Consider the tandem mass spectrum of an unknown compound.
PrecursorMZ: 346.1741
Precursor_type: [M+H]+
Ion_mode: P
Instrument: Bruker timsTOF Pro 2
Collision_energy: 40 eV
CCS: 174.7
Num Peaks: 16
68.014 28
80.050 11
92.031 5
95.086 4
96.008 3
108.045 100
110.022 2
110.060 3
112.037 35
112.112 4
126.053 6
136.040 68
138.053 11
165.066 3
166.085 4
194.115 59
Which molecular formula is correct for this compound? C16H22F3N3O2. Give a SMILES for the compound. FC(F)(F)CN1CCC(CCNC(=O)c2conc2C2CC2)CC1.
